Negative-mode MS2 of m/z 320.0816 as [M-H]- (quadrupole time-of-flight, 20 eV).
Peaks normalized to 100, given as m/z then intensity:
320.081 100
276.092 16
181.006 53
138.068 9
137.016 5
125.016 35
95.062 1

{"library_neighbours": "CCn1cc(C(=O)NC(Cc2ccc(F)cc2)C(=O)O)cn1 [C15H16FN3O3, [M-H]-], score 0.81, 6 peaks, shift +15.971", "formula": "C15H16ClN3O3", "smiles": "Cc1cc(C(=O)NC(Cc2cccc(Cl)c2)C(=O)O)nn1C", "name": "3-(3-chlorophenyl)-2-[(1,5-dimethyl-1H-pyrazol-3-yl)formamido]propanoic acid"}
